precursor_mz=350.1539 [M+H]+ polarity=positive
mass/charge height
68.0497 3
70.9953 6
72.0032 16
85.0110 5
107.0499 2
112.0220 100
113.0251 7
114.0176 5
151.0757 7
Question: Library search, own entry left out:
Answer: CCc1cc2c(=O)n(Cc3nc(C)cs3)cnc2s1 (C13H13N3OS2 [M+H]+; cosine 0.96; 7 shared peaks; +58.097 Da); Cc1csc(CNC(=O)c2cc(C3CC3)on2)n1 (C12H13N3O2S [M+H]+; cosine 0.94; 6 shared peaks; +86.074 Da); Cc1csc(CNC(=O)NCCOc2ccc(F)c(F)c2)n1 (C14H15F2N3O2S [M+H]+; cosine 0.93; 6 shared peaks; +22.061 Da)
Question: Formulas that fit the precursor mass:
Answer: C17H23N3O3S (+1.7 ppm), C16H26Cl2FN3 (-6.2 ppm), C14H24F5NOS (-9.3 ppm); 63 CHNOPSFCl formulas within 10 ppm
Question: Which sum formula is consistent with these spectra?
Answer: C17H23N3O3S
Question: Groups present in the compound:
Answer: methoxy; urea; benzene ring; thiazole
Question: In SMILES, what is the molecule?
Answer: COc1ccc(CCCNC(=O)NCc2nc(C)cs2)cc1OC
Question: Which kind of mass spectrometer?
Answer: Bruker timsTOF Pro 2
Question: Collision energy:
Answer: 60 eV
Question: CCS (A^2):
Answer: 175.1
